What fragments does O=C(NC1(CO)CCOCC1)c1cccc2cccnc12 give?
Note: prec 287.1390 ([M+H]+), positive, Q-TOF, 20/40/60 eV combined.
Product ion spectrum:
strong (>30%): 128.050 156.045
medium (5-30%): 101.039 155.061 173.071 174.056 269.129 287.140
weak (<5%): 77.039 97.066
